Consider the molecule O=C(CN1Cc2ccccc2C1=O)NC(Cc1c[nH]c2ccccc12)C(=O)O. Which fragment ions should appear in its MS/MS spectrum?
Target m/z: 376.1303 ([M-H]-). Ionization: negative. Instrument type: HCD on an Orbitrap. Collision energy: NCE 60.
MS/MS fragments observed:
LARGE (30-100%):
41.9979 [CNO-] / 116.0496 [C8H6N-] / 74.0239 [C2H4NO2-] / 132.0444 [C8H6NO-] / 144.0443 [C9H6NO-]
MEDIUM (5-30%):
142.0650 [C10H8N-] / 146.0600 [C9H8NO-] / 91.0544 [C7H7-] / 159.0914 [C10H11N2-] / 203.0809 [C11H11N2O2-] / 72.0083 [C2H2NO2-]
SMALL (0-5%):
130.0651 [C9H8N-]
